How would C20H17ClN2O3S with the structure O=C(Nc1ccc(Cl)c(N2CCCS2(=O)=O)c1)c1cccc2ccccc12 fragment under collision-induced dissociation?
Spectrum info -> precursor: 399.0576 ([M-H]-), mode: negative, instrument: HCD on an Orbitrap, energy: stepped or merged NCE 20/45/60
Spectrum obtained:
63.962	27
126.011	63
179.001	85
307.063	999
335.095	20
399.056	660
